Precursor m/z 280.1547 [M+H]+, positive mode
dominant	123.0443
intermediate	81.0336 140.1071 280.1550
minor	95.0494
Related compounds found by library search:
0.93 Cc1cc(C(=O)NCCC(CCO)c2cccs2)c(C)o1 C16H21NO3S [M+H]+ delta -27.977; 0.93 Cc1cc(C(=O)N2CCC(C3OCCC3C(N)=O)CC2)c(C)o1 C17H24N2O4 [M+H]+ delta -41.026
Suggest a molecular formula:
C15H21NO4
Which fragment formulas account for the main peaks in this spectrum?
140.1071 C8H14NO+, 123.0443 C7H7O2+, 81.0336 C5H5O+
Best-matching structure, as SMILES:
Cc1cc(C(=O)N2CCCCC2CCC(=O)O)c(C)o1
Instrument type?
Bruker timsTOF Pro 2
CE:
stepped 20/40/60 eV
Collision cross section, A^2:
163.4
